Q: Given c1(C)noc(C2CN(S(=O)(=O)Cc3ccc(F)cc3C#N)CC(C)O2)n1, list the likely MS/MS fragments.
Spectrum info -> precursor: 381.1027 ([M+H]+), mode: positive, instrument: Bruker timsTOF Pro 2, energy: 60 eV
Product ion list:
{"peakList": [[107.030, 29], [108.027, 5], [134.041, 100]]}
